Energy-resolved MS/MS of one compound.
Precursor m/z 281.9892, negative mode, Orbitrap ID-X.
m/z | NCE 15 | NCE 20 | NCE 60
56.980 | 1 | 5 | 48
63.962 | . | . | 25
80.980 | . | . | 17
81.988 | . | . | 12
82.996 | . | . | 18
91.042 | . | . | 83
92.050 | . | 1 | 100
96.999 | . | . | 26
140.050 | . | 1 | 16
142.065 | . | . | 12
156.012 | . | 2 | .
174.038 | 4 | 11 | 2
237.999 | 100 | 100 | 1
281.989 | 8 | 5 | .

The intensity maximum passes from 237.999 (C10H8NO2S2-) at low energy to 92.050 (C6H6N-) at high energy.
1. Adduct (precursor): [M-H]-
2. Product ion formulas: 237.999 C10H8NO2S2-; 92.050 C6H6N-; 91.042 C6H5N-; 82.996 C4H3S-; 81.988 C4H2S-; 80.980 C4HS-; 63.962 O2S-
3. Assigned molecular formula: C11H9NO4S2
4. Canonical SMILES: N(c1ccccc1)S(=O)(=O)c1csc(C(=O)O)c1
